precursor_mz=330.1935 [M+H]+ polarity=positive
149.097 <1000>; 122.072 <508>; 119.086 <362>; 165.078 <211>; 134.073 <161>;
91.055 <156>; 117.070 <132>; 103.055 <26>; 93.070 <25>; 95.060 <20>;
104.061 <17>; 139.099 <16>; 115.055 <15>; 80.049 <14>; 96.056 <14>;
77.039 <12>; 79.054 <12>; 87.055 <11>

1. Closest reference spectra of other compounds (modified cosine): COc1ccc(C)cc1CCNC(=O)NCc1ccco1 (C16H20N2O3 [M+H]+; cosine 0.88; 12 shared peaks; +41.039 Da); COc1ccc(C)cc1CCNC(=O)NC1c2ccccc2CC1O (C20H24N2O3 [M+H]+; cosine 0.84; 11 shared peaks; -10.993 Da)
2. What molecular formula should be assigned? C17H23N5O2
3. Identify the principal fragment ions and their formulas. 165.078 C7H9N4O+, 149.097 C10H13O+, 122.072 C6H8N3+, 119.086 C9H11+, 117.070 C9H9+, 91.055 C7H7+
4. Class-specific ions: 91.055 = benzyl/tropylium
5. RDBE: 9
6. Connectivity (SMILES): N(CCNc1ncccn1)C(=O)NC(C)c1cc(C)ccc1OC
7. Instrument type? Bruker timsTOF Pro 2
8. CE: 40 eV
9. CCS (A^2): 182.3
